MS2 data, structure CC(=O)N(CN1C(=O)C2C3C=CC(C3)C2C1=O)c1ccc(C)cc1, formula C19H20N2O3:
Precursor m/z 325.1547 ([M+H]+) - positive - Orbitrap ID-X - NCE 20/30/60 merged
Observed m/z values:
   Product m/z      abundance          label
        67.054              6          C5H7+
        79.054              3          C6H7+
        98.023              6       C4H4NO2+
       110.023             11       C5H4NO2+
       120.081            100        C8H10N+
       162.091             15      C10H12NO+
       164.070             21      C9H10NO2+
       176.071              2     C10H10NO2+
       206.081              7
       217.097              6    C12H13N2O2+
       259.108             21    C14H15N2O3+
       325.154             10    C19H21N2O3+
